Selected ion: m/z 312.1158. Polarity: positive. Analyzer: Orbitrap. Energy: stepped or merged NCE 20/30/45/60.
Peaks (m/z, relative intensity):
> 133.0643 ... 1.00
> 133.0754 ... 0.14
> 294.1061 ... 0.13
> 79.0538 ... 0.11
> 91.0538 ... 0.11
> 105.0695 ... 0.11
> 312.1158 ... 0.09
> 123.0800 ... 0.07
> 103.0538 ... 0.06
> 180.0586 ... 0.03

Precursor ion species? [M+H]+. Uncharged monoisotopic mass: 311.1092. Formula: C17H17N3OS. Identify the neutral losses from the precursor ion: H2O (water) to 294.1061. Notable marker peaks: 91.0538 = benzyl/tropylium. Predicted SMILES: CCc1ccc(C(=O)Nc2cc(-c3ccn[nH]3)sc2C)cc1. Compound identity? 4-ETHYL-N-[2-METHYL-5-(1H-PYRAZOL-5-YL)THIOPHEN-3-YL]BENZAMIDE.
